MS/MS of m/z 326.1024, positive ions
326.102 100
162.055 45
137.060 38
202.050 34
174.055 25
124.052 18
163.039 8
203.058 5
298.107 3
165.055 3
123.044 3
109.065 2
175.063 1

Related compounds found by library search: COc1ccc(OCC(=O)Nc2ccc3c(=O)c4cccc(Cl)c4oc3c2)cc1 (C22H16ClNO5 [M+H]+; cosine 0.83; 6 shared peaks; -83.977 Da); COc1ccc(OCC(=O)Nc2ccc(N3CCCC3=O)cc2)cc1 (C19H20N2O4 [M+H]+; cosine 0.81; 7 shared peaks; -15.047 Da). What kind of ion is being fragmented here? [M+H]+. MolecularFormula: C18H15NO5. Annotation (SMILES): COc1ccc(OCC(=O)Nc2cc(=O)oc3ccccc23)cc1. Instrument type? Orbitrap ID-X. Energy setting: NCE 20%.
